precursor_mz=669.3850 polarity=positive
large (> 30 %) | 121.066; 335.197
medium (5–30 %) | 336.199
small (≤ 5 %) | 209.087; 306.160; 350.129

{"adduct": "[2M+H]+", "formula": "C18H26N2O4", "fragments": "335.197 C18H27N2O4+; 121.066 C8H9O+", "rdbe": "7", "smiles": "COc1ccccc1CN(CC1CCCO1)C(=O)C1CNCCO1", "name": "N-[(2-methoxyphenyl)methyl]-N-[(oxolan-2-yl)methyl]morpholine-2-carboxamide", "instrument": "Bruker timsTOF Pro 2", "collision_energy": "20/40/60 eV combined", "ccs": "258.9"}
